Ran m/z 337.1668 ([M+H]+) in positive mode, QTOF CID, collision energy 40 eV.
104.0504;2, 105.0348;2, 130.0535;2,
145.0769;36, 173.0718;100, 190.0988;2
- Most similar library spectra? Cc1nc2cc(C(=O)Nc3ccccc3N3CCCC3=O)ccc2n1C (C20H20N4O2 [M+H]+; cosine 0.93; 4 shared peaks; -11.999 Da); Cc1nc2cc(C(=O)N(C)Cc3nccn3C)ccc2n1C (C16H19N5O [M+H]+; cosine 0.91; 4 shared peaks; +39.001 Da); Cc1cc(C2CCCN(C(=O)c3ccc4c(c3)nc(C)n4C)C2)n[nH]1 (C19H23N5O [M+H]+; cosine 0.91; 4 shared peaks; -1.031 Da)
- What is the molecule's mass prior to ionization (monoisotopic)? 336.1586
- Determine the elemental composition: C19H20N4O2
- Give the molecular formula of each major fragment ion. 173.0718 C10H9N2O+, 145.0769 C9H9N2+
- Which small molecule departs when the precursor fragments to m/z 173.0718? C9H12N2O
- Are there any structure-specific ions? 105.0348 = benzoyl
- Structural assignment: Cc1nc2cc(C(=O)NCCNC(=O)c3ccccc3)ccc2n1C
- Which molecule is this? N-{2-[(1,2-dimethyl-1H-1,3-benzodiazol-5-yl)formamido]ethyl}benzamide
